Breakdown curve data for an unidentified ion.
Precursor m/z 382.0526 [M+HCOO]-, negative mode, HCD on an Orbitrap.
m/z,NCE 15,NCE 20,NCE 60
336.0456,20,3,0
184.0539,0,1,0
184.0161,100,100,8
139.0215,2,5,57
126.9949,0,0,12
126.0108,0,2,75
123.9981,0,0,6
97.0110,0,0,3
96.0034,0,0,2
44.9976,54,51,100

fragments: 336.0456 C16H15ClNO3S-
formula: C16H16ClNO3S
smiles: CC(=O)c1ccc(CCNC(=O)COc2ccc(Cl)cc2)s1
